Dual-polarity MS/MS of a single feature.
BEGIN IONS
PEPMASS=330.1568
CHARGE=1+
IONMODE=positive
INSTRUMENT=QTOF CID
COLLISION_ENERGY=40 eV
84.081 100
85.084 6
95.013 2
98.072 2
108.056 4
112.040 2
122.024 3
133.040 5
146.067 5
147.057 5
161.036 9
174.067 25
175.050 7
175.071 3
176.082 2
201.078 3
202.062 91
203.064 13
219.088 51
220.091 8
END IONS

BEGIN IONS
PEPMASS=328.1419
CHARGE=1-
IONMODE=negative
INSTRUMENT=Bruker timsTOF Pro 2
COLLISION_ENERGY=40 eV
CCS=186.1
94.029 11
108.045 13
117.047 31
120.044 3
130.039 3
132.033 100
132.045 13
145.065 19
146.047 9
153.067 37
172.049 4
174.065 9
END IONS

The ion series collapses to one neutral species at 329.1495 from 330.1568 as [M+H]+, 329.1492 from 328.1419 as [M-H]-.
{"formula": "C16H19N5O3", "fragments": "from the [M-H]- precursor, 153.067 C7H9N2O2-; 117.047 C7H5N2-; 108.045 C6H6NO-; 94.029 C5H4NO-", "smiles": "Cn1cc(-n2cc(C(=O)NC3CCCCNC3=O)ccc2=O)cn1"}
